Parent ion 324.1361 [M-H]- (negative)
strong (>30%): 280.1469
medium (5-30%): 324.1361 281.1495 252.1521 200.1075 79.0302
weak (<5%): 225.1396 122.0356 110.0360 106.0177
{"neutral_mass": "325.1426", "candidate_formulas": "C18H19N3O3 (+2.3 ppm), C10H23N5O5S (+4.3 ppm), C13H19F4N3O2 (+6.3 ppm); 38 CHNOPSFCl formulas within 10 ppm", "formula": "C18H19N3O3", "smiles": "n1cc(C(=O)N2CCCC2CCc2ccccc2)ncc1C(=O)O", "instrument": "Bruker timsTOF Pro 2", "collision_energy": "stepped 20/40/60 eV", "ccs": "183.5"}
